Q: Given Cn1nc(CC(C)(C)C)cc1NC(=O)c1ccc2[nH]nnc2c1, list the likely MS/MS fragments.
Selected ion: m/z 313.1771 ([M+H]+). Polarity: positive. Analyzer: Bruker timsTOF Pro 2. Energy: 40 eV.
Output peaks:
strong (>30%): 118.029 168.150 [C9H18N3+]
medium (5-30%): 90.035 98.072 [C4H8N3+] 111.080 112.087 [C5H10N3+] 146.035 [C7H4N3O+] 194.129 [C10H16N3O+]
weak (<5%): 96.056 [C4H6N3+] 313.177 [C16H21N6O+]
